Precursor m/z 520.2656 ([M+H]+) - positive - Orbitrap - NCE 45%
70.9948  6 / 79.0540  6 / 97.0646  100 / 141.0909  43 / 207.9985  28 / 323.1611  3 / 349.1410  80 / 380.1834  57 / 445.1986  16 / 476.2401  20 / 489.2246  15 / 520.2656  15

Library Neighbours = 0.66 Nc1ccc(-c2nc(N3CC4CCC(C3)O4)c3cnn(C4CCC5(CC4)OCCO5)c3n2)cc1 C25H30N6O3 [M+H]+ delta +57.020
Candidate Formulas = C27H41N3O3S2 (-1.2 ppm), C27H33N7O4 (-2.1 ppm), C24H34FN7O5 (-4.3 ppm); 108 CHNOPSFCl formulas within 5 ppm
Formula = C27H33N7O4
Fragments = 380.1834 C19H22N7O2+, 349.1410 C18H17N6O2+, 97.0646 C6H9O+
Smiles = CNC(=O)Nc1ccc(-c2nc(N3CC4CCC(C3)O4)c3cnn(C4CCC5(CC4)OCCO5)c3n2)cc1
